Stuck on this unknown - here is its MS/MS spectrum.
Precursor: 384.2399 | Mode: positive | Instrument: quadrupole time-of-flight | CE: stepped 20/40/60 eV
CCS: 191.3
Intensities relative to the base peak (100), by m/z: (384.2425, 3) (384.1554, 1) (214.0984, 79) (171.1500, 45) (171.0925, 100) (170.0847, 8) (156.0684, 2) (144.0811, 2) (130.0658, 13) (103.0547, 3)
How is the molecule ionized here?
[M+H]+
MS2 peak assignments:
214.0984 C12H12N3O+; 171.1500 C9H19N2O+; 171.0925 C11H11N2+; 170.0847 C11H10N2+
Deduce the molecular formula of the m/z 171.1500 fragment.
C9H19N2O+
The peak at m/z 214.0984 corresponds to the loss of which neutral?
C9H18N2O
Formula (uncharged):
C21H29N5O2
Index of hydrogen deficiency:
10
Top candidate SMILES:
Cn1ccnc1C(NC(=O)N1CCN(CC2CCCO2)CC1)c1ccccc1
